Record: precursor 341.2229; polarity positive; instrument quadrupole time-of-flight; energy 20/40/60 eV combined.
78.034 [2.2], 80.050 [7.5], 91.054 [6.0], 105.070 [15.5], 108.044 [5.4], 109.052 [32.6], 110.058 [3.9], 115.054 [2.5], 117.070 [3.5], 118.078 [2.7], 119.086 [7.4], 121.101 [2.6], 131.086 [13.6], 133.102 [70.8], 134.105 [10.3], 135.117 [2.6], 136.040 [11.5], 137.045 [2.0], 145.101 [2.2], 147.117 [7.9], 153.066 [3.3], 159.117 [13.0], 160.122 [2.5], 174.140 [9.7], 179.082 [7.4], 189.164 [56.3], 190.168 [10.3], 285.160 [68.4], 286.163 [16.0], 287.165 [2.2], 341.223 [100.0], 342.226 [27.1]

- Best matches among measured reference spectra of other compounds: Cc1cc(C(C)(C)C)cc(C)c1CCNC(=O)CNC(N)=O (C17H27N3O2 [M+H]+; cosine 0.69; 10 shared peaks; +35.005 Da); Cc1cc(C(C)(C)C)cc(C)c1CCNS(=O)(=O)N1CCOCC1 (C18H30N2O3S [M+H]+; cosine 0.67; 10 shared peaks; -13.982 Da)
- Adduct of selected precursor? [M+H]+
- Neutral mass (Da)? 340.2151
- Formula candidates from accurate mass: C21H28N2O2 (+1.6 ppm), C18H29FN2O3 (-1.8 ppm), C11H29FN8OS (-3.8 ppm), C15H33ClN2O4 (+8.0 ppm); 29 CHNOPSFCl formulas within 10 ppm
- Formula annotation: C21H28N2O2
- NEUTRAL_LOSSES: C4H8 (butene) to 285.160
- Give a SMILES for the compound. c1(C)cc(C(C)(C)C)cc(C)c1CCNC(=O)c1ccn(C)c(=O)c1
